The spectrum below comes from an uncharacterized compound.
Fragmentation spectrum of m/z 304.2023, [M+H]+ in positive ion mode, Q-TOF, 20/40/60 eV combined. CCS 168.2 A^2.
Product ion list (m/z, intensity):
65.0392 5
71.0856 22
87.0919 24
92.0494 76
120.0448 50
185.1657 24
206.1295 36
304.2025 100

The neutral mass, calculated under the [M+H]+ assumption, is 304.2023 - 1.0073 = 303.1950 Da.
Of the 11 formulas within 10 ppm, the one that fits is C17H25N3O2 (+1.1 ppm, RDBE 7).
Interpretation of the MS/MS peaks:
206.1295 C11H16N3O+, loss of C6H10O
185.1657 C10H21N2O+, loss of C7H5NO
120.0448 C7H6NO+, loss of C10H20N2O
92.0494 C6H6N+, loss of C11H20N2O2
87.0919 C4H11N2+, loss of C13H15NO2
71.0856 C5H11+, loss of C12H15N3O2
65.0392 C5H5+, loss of C12H21N3O2
Fragment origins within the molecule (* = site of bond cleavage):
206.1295 *N1CCN(C(=O)Cc2ccccn2)CC1
185.1657 *N1CCN(C(=O)C(C)(C)CC)CC1
120.0448 *C(=O)Cc1ccccn1
92.0494 *Cc1ccccn1
Here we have 2,2-dimethyl-1-{4-[2-(pyridin-2-yl)acetyl]piperazin-1-yl}butan-1-one, C17H25N3O2, whose SMILES is CCC(C)(C)C(=O)N1CCN(C(=O)Cc2ccccn2)CC1.
